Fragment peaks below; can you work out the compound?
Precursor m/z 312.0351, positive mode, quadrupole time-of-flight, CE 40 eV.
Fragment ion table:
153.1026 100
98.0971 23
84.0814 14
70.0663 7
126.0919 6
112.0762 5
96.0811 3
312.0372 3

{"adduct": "[M+H]+", "precursor_ion": "C12H15BrN3O2+", "fragments": "98.0971 C6H12N+, 84.0814 C5H10N+, 70.0663 C4H8N+", "diagnostic_ions": "84.0814 = tetrahydropyridinium (piperidine type)", "formula": "C12H14BrN3O2", "smiles": "c1(-c2ccc(Br)o2)noc(C2CCCN(C)C2)n1"}
